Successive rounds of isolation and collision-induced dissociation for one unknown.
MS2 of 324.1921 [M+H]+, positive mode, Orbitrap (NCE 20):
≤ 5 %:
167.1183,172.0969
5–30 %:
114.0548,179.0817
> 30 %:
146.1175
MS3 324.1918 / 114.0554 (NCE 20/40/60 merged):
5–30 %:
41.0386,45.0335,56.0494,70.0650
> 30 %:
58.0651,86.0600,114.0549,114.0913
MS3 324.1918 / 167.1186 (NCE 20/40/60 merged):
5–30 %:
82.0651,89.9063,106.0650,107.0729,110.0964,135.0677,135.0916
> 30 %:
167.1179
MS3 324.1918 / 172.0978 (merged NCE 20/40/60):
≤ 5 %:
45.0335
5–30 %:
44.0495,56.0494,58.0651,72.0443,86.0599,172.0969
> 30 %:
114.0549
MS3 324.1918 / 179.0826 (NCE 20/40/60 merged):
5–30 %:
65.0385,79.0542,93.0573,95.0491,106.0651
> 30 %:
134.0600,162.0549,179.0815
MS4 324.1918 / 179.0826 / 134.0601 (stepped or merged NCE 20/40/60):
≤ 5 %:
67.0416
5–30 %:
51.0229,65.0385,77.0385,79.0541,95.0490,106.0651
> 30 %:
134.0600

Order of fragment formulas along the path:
C16H26N3O4+, minus C11H18N2O2 gives C5H8NO2+
C16H26N3O4+, minus C7H11NO3 gives C9H15N2O+
C16H26N3O4+, minus C8H12N2O gives C8H14NO3+
C16H26N3O4+, minus C7H15NO2 gives C9H11N2O2+, minus CH3NO gives C8H8NO+
What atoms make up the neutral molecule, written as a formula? C16H25N3O4. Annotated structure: CCc1c(C(=O)N2CCOCC2CCOC)[nH]c(C)c1C(N)=O.
